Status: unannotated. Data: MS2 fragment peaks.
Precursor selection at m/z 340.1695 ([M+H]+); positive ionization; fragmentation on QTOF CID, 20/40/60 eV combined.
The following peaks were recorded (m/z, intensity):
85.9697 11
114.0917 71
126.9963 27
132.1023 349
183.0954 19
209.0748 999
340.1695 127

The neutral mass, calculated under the [M+H]+ assumption, is 340.1695 - 1.0073 = 339.1622 Da.
Elemental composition C16H25N3O3S (+1.7 ppm, RDBE 6), picked from 41 formulas within 10 ppm.
Fragments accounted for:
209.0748 C10H13N2OS+, loss of C6H13NO2
132.1023 C6H14NO2+, loss of C10H12N2OS
114.0917 C6H12NO+, loss of C10H14N2O2S
Assign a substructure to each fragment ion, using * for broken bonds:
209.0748 *C(=O)Nc1ncc(C2CCCCC2)s1
132.1023 *N1CCOC(C(C)O)C1
114.0917 *C(C)C1CN(*)CCO1
The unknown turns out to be N-(5-cyclohexyl-1,3-thiazol-2-yl)-2-(1-hydroxyethyl)morpholine-4-carboxamide; its formula is C16H25N3O3S and its SMILES is CC(O)C1CN(C(=O)Nc2ncc(C3CCCCC3)s2)CCO1.
